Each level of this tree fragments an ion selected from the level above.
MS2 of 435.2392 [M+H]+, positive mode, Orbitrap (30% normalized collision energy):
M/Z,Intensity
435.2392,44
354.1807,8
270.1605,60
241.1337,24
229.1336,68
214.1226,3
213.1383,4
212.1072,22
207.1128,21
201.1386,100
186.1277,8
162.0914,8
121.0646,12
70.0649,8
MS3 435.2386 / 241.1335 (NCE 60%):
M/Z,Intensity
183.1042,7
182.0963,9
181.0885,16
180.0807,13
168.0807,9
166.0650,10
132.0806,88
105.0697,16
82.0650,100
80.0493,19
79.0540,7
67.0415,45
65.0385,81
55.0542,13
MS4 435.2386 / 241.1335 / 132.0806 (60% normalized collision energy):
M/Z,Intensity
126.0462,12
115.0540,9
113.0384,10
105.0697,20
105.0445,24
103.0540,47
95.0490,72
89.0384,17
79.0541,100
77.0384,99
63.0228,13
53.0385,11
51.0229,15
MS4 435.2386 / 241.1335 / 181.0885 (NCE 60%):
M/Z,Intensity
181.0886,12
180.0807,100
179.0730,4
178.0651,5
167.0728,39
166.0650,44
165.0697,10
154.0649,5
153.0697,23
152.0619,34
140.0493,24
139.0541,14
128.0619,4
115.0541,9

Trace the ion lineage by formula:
C25H31N4O3+, minus C10H14N2O2 gives C15H17N2O+, minus C6H7NO gives C9H10N+
C25H31N4O3+, minus C10H14N2O2 gives C15H17N2O+, minus C2H6NO gives C13H11N+
Formula	C25H30N4O3
Class	Carboxylic acids and derivatives
Smiles	COc1cccc(CNC(=O)CN2CCC3(CC2)N=C(c2ccc(C)c(C)c2)C(=O)N3)c1
